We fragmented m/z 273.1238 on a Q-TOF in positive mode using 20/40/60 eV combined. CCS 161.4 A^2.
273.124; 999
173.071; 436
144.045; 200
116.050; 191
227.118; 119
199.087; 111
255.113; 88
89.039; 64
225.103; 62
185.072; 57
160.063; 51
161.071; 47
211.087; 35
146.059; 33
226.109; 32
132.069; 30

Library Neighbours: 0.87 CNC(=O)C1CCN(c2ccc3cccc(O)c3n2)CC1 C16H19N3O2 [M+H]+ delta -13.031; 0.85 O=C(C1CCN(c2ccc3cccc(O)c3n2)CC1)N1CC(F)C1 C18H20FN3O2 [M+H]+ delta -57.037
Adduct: [M+H]+
Formula: C15H16N2O3
Fragments: 227.118 C14H15N2O+; 199.087 C12H11N2O+; 173.071 C10H9N2O+; 144.045 C9H6NO+; 116.050 C8H6N+
Groups: carboxylic acid, phenol, benzene ring, pyridine, piperidine
Smiles: O=C(O)C1CCN(c2ccc3cccc(O)c3n2)CC1
